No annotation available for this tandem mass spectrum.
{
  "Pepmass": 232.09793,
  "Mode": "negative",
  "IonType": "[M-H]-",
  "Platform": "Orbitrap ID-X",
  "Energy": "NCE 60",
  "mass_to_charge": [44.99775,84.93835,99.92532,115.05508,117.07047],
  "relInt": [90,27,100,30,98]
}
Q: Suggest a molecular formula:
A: C13H15NO3
Q: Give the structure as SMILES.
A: c1ccc2c(c1)C(CC(=O)O)N(C(C)=O)CC2
